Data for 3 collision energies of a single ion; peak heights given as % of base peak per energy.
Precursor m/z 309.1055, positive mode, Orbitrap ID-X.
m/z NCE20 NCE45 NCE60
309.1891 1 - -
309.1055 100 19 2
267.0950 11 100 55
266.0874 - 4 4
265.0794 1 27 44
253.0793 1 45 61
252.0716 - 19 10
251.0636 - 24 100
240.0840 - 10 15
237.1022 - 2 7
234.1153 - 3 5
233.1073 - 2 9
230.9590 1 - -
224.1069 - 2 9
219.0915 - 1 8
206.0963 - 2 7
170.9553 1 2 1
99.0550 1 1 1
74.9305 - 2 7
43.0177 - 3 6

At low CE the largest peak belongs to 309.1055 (C18H17N2OS+); by high CE, 251.0636 (C15H11N2S+) is largest.
What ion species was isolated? [M+H]+
Peak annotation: 267.0950 C16H15N2S+; 265.0794 C16H13N2S+; 253.0793 C15H13N2S+; 252.0716 C15H12N2S+; 251.0636 C15H11N2S+; 240.0840 C15H14NS+
Elemental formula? C18H16N2OS
Structure, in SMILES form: CC(=O)CSc1nc2c(c(-c3ccccc3)c1C#N)CCC2
